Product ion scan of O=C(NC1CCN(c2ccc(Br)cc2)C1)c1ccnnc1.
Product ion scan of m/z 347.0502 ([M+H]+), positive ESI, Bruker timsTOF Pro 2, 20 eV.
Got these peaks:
347.0508;100 = C15H16BrN4O+
221.9916;51 = C10H9BrN+
109.0402;25 = C5H5N2O+
145.0894;16 = C10H11N+
126.0669;13
224.0067;10 = C10H11BrN+
268.1320;4 = C15H16N4O+
291.0140;4
239.0181;3 = C10H12BrN2+
164.0827;3 = C8H10N3O+
183.9763;3 = C7H7BrN+
176.0827;3 = C9H10N3O+
320.0410;2
